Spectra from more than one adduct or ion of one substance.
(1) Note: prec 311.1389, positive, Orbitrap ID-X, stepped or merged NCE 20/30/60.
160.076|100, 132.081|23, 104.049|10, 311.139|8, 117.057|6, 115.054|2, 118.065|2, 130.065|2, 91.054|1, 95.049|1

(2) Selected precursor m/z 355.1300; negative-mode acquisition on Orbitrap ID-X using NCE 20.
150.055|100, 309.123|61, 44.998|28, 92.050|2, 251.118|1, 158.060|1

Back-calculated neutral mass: 310.1316 from 311.1389 as [M+H]+; 310.1318 from 355.1300 as [M+HCOO]-.
FORMULA: C18H18N2O3
FRAGMENTS: from the [M+H]+ precursor, 160.076 C10H10NO+, 132.081 C9H10N+, 117.057 C8H7N+, 104.049 C7H6N+
SMILES: O=C(COc1ccccc1)NC1CC(=O)N(c2ccccc2)C1
